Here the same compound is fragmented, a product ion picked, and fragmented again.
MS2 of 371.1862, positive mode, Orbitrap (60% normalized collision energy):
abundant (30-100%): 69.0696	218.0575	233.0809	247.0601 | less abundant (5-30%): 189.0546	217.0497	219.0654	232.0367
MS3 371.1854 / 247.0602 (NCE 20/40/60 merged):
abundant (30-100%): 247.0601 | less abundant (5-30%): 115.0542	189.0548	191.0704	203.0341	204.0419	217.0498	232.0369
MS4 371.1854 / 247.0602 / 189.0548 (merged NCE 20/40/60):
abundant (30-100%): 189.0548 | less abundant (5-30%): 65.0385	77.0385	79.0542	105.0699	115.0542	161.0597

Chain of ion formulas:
C22H27O5+, minus C9H16 gives C13H11O5+, minus C2H2O2 gives C11H9O3+
1. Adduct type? [M+H]+
2. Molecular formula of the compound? C22H26O5
3. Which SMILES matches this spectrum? COC1=C(C)C(=O)c2c(cc(O)c3c2OC(C)C3(C)CCC=C(C)C)C1=O
4. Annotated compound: Furaquinocin C
